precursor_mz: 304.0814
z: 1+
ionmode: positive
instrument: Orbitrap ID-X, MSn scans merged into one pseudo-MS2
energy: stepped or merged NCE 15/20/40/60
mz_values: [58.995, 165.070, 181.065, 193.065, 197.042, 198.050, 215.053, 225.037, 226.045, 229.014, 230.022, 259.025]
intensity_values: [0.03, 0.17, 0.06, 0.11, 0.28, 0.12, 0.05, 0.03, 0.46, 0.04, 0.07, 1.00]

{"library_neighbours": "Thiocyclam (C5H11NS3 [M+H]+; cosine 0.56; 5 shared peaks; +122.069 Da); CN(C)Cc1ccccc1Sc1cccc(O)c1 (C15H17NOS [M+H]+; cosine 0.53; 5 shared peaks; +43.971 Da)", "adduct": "[M+H]+", "candidate_formulas": "C7H15ClFN5O5 (-1.5 ppm), C11H10ClN9 (-2.1 ppm), C16H17NOS2 (-3.4 ppm), C10H13F4NO5 (+3.8 ppm); 26 CHNOPSFCl formulas within 5 ppm", "formula": "C16H17NOS2", "fragments": "259.025 C14H11OS2+; 230.022 C13H10S2+; 229.014 C13H9S2+; 226.045 C14H10OS+; 225.037 C14H9OS+; 215.053 C13H11OS+; 198.050 C13H10S+; 197.042 C13H9S+", "rdbe": "9", "smiles": "Cc1sc(CN(C)C)c2c1C(=O)c1ccccc1CS2"}
